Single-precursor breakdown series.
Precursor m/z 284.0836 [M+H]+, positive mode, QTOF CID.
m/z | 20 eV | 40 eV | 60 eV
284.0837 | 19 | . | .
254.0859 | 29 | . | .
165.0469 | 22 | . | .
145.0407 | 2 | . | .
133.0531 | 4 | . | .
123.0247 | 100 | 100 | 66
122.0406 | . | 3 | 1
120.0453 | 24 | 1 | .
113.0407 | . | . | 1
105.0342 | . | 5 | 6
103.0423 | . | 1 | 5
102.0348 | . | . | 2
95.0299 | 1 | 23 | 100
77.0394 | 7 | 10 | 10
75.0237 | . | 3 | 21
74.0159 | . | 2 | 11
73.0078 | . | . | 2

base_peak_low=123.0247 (C7H4FO+); base_peak_high=95.0299 (C6H4F+)
{"fragments": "123.0247 C7H4FO+; 95.0299 C6H4F+", "formula": "C15H10FN3O2", "name": "2-fluoro-N-(4-phenyl-1,2,5-oxadiazol-3-yl)benzamide", "smiles": "O=C(Nc1nonc1-c1ccccc1)c1ccccc1F"}
